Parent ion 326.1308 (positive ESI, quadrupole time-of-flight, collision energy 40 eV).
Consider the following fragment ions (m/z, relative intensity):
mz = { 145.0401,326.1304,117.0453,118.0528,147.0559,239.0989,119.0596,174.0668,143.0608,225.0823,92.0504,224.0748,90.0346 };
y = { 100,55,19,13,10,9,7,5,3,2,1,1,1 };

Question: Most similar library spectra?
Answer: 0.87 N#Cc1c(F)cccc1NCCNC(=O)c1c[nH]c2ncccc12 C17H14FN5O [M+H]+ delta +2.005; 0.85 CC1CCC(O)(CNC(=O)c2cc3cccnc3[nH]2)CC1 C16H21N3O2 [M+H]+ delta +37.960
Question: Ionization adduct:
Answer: [M+H]+
Question: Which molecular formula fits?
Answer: C18H16FN3O2
Question: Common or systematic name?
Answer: 5-[2-(4-fluorophenyl)morpholine-4-carbonyl]-1H-1,3-benzodiazole
Question: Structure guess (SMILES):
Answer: c1cc2[nH]cnc2cc1C(=O)N1CCOC(c2ccc(F)cc2)C1
